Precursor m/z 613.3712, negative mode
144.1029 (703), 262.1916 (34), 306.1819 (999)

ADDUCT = [2M-H]-
FORMULA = C16H25N3O3
FRAGMENTS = 306.1819 C16H24N3O3-, 262.1916 C15H24N3O-, 144.1029 C7H14NO2-
GROUPS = carboxylic acid, amide, pyrazole
NAME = 2-[N-(2,2-dimethylpropyl)-2-{4H,5H,6H,7H-pyrazolo[1,5-a]pyridin-3-yl}acetamido]acetic acid
SMILES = CC(C)(C)CN(CC(=O)O)C(=O)Cc1cnn2c1CCCC2
INSTRUMENT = Bruker timsTOF Pro 2
COLLISION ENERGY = 40 eV
CCS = 243.0
